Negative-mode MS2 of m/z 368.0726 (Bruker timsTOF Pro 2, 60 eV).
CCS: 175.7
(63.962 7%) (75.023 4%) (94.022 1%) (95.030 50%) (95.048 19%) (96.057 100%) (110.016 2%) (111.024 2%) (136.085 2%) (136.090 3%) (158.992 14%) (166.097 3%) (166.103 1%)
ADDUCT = [M-H]-
FORMULA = C15H16FN3O5S
FRAGMENTS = 158.992 C6H4FO2S-; 96.057 C4H6N3-; 95.048 C6H7O-; 95.030 C6H4F-; 75.023 C6H3-; 63.962 O2S-
SMILES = Cc1c(NS(=O)(=O)c2cc(F)cc(C(=O)O)c2)cnn1C1CCOC1
